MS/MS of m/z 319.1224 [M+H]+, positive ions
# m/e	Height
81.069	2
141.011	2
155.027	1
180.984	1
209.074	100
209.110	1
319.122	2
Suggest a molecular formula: C15H18N4O2S. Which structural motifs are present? amide, piperidine, thiazole, pyrimidine. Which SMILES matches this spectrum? Cc1cnc(OCC2CCCN(C(=O)c3cscn3)C2)nc1. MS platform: Orbitrap ID-X. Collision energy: 20% (normalized).
